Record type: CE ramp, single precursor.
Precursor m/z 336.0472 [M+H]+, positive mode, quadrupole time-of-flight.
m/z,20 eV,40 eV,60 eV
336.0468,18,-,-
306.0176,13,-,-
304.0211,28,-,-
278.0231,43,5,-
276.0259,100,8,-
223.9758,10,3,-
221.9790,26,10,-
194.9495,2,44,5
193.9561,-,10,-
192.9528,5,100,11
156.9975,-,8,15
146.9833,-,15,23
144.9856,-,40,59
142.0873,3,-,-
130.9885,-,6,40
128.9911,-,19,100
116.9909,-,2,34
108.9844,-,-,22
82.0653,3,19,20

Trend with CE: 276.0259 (C11H12ClFNO2S+) dominant early, 128.9911 (C6H3ClF+) dominant late.
Fragments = 304.0211 C12H12ClFNO3S+, 276.0259 C11H12ClFNO2S+, 221.9790 C7H6ClFNO2S+, 192.9528 C6H3ClFO2S+, 128.9911 C6H3ClF+, 108.9844 C6H2Cl+, 82.0653 C5H8N+
Formula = C13H15ClFNO4S
Smiles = COC(=O)C1CCN(S(=O)(=O)c2ccc(Cl)cc2F)CC1
